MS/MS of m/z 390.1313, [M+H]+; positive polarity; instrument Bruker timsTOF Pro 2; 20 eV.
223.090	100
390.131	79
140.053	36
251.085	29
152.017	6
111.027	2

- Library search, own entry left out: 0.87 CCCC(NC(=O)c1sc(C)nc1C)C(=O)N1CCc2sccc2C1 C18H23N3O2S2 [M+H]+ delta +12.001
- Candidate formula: C19H23N3O2S2
- Parent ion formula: C19H24N3O2S2+
- Count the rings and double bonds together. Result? 10
- What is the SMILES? CCCC(NC(=O)c1scnc1C1CC1)C(=O)N1CCc2sccc2C1
